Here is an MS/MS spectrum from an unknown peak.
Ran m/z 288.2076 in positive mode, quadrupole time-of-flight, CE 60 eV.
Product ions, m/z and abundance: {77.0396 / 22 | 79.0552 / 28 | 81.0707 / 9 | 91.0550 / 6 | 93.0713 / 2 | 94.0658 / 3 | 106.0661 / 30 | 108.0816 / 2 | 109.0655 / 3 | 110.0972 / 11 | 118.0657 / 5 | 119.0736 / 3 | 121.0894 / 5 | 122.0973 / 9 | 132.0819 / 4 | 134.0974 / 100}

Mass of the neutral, [M+H]+ basis: 288.2076 - 1.0073 = 287.2003 Da
Searched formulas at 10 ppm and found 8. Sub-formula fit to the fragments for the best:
C17H25N3O +2.0 ppm, 79%
C7H23F2N9O +3.3 ppm, 48%
C15H30NO2P -3.8 ppm, 38%
C10H22FN9 +7.3 ppm, 74%
Annotation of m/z 109.0655 as C7H9O+ requires C17H25N3O; C10H22FN9 cannot supply it.
Fragment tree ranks C17H25N3O first (+2.0 ppm, RDBE 7).
MS2 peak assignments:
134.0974 C9H12N+, loss of C8H14N2O
122.0973 C8H12N+, loss of C9H14N2O
121.0894 C8H11N+, loss of C9H15N2O
110.0972 C7H12N+, loss of C10H14N2O
106.0661 C7H8N+, loss of C10H18N2O
91.0550 C7H7+, loss of C10H19N3O
81.0707 C6H9+, loss of C11H17N3O
79.0552 C6H7+, loss of C11H19N3O
77.0396 C6H5+, loss of C11H21N3O
Hence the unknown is Cc1cnc(CCNC(=O)C2NCC23CCCC3)c(C)c1, corresponding to C17H25N3O.
Why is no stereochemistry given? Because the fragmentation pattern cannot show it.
